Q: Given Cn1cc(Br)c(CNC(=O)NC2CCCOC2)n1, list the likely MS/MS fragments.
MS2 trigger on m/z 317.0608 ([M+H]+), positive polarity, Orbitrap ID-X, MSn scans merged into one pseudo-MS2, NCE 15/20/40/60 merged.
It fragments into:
42.0338 30 C2H4N+
52.0182 24 C3H2N+
57.0697 21 C4H9+
66.0338 28 C4H4N+
67.0416 146 C4H5N+
67.0540 34 C5H7+
85.0646 53 C5H9O+
93.0447 173 C5H5N2+
94.0525 50 C5H6N2+
102.0913 215 C5H12NO+
104.9334 21
131.9443 23
172.9710 999 C5H6BrN2+
189.9975 733 C5H9BrN3+
190.9814 31
317.0615 48 C11H18BrN4O2+
